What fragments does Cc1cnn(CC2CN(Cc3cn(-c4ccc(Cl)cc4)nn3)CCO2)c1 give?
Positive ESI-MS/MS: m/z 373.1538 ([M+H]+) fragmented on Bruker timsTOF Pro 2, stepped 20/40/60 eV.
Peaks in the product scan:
+++ (>30%): m/z 121.077	139.087	164.027	194.129	345.148	373.154
++ (5-30%): m/z 128.050	263.095
Ion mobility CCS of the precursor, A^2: 191.3
